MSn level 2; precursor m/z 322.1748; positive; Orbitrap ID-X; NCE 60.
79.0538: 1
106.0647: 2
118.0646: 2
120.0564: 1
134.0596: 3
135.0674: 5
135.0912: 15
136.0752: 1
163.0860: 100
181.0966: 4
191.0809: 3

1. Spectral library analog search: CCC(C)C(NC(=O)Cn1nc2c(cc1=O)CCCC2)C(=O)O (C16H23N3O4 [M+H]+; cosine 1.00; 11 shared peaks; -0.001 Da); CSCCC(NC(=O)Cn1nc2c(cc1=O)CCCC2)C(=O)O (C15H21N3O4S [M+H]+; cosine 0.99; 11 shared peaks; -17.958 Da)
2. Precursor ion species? [M+H]+
3. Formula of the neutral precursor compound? C16H23N3O4
4. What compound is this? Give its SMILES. CC(C)CC(NC(=O)Cn1nc2c(cc1=O)CCCC2)C(=O)O
